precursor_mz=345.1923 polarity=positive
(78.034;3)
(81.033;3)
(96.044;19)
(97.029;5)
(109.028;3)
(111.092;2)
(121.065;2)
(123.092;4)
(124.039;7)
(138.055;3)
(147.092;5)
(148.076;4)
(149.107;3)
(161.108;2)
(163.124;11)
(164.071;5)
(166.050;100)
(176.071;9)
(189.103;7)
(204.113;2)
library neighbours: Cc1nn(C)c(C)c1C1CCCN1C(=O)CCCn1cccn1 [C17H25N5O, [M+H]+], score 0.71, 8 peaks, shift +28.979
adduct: [M+H]+
neutral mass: 344.1848
candidate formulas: C18H24N4O3 (+0.5 ppm), C11H29N4O6P (+7.4 ppm), C15H28N4O3S (-9.3 ppm); 44 CHNOPSFCl formulas within 10 ppm
formula: C18H24N4O3
smiles: C(NC(C)=O)c1ccc(C(=O)N2CCCC2c2c(C)nn(C)c2C)o1
instrument: Bruker timsTOF Pro 2
collision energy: 40 eV
ccs: 173.7
